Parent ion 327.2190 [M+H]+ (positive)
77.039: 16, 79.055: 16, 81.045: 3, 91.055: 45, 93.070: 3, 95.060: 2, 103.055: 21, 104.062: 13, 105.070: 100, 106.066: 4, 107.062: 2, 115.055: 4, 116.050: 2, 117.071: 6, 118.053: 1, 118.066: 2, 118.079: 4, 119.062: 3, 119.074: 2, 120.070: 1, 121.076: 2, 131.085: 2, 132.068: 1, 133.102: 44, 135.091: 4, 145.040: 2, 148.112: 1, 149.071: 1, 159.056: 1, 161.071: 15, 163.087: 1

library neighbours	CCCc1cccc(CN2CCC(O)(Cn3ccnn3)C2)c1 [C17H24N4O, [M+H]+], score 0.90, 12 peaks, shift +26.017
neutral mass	326.2107
formula	C19H26N4O
precursor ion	C19H27N4O+
fragments	161.071 C9H9N2O+; 133.102 C10H13+; 105.070 C8H9+; 104.062 C8H8+; 103.055 C8H7+; 91.055 C7H7+; 79.055 C6H7+; 77.039 C6H5+
smiles	n1cc(C(N)=O)c2n1CCC(CNCc1cccc(CCC)c1)C2
instrument	Bruker timsTOF Pro 2
collision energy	60 eV
ccs	180.9
